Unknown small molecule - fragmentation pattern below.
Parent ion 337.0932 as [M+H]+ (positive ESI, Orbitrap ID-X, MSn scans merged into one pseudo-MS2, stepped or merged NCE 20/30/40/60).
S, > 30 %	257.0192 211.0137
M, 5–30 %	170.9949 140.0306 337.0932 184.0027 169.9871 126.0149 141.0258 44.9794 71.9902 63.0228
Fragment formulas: 211.0137 C9H5F2N2S+; 126.0149 C6H2F2N+. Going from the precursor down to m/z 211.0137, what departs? C6H10N2O. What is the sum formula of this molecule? C15H14F2N4OS. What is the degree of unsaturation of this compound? 10. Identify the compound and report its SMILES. CC(C#N)CN(C)C(=O)c1csc(Nc2cc(F)cc(F)c2)n1.
